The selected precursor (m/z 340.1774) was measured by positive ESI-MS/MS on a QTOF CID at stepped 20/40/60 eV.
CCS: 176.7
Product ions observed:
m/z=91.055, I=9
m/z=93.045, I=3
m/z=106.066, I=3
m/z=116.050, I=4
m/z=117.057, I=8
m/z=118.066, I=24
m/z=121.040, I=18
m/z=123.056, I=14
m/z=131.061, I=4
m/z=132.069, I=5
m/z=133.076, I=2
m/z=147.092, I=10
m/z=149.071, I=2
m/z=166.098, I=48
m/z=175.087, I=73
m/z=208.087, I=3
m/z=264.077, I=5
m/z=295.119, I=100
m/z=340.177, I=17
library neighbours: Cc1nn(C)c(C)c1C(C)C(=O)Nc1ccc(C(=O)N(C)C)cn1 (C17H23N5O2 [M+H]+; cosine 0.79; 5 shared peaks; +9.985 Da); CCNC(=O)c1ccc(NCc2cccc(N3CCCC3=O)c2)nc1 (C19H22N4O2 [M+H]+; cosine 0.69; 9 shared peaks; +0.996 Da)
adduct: [M+H]+
neutral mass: 339.1695
formula: C18H21N5O2
precursor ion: C18H22N5O2+
fragments: 295.119 C16H15N4O2+; 175.087 C10H11N2O+; 166.098 C8H12N3O+
smiles: CN(C)C(=O)c1ccc(NC2CC(=O)N(C)C2c2cccnc2)nc1
name: N,N-dimethyl-6-{[(2S,3R)-1-methyl-5-oxo-2-(pyridin-3-yl)pyrrolidin-3-yl]amino}pyridine-3-carboxamide
